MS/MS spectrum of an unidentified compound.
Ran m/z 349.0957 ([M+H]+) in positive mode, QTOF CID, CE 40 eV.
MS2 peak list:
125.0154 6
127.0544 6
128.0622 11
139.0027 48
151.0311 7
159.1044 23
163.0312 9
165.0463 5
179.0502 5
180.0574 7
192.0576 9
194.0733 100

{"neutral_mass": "348.0877", "precursor_ion": "C17H18ClN2O4+", "fragments": "194.0733 C11H13ClN+; 159.1044 C11H13N+; 139.0027 C6H3O4+", "diagnostic_ions": "125.0154 = chlorobenzyl", "formula": "C17H17ClN2O4", "rdbe": "10", "groups": "carboxylic acid; amide; tertiary amine; benzene ring; pyrrolidine; furan; aryl chloride", "smiles": "CN1CCC(NC(=O)c2cc(C(=O)O)co2)C1c1ccc(Cl)cc1", "name": "rac-5-{[(2R,3S)-2-(4-chlorophenyl)-1-methylpyrrolidin-3-yl]carbamoyl}furan-3-carboxylic acid"}
